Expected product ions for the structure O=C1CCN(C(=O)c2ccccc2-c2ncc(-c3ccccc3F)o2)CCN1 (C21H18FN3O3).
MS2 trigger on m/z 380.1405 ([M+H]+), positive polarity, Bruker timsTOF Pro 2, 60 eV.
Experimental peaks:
LARGE [>30%]: 104.026 | MEDIUM [5-30%]: 76.031 / 123.025 / 183.061 / 190.066 / 211.056 / 218.061 / 266.062 | SMALL [<5%]: 77.039 / 134.041 / 209.064 / 212.063 / 238.067 / 239.051 / 246.056
